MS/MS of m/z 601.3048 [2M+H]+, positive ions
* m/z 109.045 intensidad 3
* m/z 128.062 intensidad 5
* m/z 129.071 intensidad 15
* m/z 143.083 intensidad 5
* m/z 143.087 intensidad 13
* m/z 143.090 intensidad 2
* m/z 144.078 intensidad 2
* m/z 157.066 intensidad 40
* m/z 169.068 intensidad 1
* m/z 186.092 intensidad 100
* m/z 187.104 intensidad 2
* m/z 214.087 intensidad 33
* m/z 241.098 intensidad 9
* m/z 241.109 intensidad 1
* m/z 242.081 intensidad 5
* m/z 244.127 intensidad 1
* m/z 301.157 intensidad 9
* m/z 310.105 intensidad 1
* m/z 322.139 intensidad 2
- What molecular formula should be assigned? C17H20N2O3
- Annotation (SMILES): CCCNC(=O)CN1C(=O)CC2(CCc3ccccc32)C1=O
- Instrument: Bruker timsTOF Pro 2
- CE: 60 eV
- CCS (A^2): 232.7
